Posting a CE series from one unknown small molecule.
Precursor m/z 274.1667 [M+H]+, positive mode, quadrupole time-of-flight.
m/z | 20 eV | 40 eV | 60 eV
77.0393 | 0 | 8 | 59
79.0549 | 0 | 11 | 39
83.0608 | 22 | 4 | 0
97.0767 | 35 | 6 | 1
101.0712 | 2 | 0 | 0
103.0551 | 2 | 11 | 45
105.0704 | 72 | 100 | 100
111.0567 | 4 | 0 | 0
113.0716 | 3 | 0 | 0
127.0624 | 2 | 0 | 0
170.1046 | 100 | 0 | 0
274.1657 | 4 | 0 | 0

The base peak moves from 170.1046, C6H12N5O+, at the lowest energy to 105.0704, C8H9+, at the highest.
FRAGMENTS: 170.1046 C6H12N5O+, 105.0704 C8H9+, 103.0551 C8H7+, 79.0549 C6H7+, 77.0393 C6H5+
FORMULA: C14H19N5O
SMILES: CC(c1ccccc1)N(C)Cc1cn(CC(N)=O)nn1
